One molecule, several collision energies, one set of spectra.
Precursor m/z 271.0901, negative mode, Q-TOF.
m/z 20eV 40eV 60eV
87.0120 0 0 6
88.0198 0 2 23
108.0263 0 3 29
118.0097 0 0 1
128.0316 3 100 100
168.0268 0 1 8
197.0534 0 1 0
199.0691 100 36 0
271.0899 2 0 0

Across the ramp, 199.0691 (C9H9F2N2O-) is the base peak at the low end and 128.0316 (C6H4F2N-) at the high end.
Anyone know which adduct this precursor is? [M-H]-. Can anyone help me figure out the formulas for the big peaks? 199.0691 C9H9F2N2O-, 128.0316 C6H4F2N-, 88.0198 C6H2N-. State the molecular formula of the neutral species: C12H14F2N2O3. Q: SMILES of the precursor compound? CN(CCC(=O)O)CC(=O)Nc1cc(F)cc(F)c1.
